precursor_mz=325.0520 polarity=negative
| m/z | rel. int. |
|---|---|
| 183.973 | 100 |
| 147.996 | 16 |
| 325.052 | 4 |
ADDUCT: [M-H]-
NEUTRAL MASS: 326.0589
FORMULA: C15H16Cl2N2O2
SMILES: CC1(NC(=O)c2[nH]c3ccc(Cl)cc3c2Cl)CCCOC1
INSTRUMENT: Bruker timsTOF Pro 2
COLLISION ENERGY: 40 eV
CCS: 177.5
